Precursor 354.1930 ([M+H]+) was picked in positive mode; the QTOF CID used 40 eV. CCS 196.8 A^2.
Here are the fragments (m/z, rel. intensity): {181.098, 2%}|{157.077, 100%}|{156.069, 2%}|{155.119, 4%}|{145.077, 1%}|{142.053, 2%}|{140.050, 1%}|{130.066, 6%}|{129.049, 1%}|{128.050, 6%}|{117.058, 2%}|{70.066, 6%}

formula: C19H23N5O2
smiles: O=C(NC1CC1)C1CCCN1C(=O)NCc1cnn(-c2ccccc2)c1
